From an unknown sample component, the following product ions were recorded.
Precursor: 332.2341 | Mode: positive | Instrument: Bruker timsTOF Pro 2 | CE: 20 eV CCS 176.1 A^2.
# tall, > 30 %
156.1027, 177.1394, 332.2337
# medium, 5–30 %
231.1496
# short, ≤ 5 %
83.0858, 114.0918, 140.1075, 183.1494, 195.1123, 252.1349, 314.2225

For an [M+H]+ ion, the uncharged species has mass 332.2341 - 1.0073 = 331.2268 Da.
14 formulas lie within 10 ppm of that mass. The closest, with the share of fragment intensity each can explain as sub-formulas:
C12H29N9S +0.5 ppm, 88%
C19H29N3O2 +2.6 ppm, 98%
C12H26FN9O +7.2 ppm, 74%
Peak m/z 314.2225 is consistent with C19H28N3O+, a subformula of C19H29N3O2 but not of C12H29N9S.
Looks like C19H29N3O2 is the answer: fragments fit, +2.6 ppm, RDBE 7.
Product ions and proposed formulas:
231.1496 C14H19N2O+, loss of C5H11NO
177.1394 C11H17N2+, loss of C8H13NO2
156.1027 C8H14NO2+, loss of C11H16N2
This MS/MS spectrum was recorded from CC1CCN(C)c2ccccc2N1C(=O)CCNC(=O)C(C)(C)C, which has the formula C19H29N3O2.
